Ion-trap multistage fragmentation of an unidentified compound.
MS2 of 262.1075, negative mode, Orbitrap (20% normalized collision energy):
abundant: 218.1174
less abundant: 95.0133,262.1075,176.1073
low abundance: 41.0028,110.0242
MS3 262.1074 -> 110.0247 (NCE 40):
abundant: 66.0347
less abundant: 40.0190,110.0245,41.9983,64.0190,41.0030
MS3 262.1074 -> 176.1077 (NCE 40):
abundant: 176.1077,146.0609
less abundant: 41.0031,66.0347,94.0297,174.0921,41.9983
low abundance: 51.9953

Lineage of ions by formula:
C14H16NO4- -(C9H12O2)-> C5H4NO2-
C14H16NO4- -(C3H2O3)-> C11H14NO-
adduct	[M-H]-
formula	C14H17NO4
smiles	O=C(O)c1ccc(C(=O)N2CC3CCCCC3C2)o1
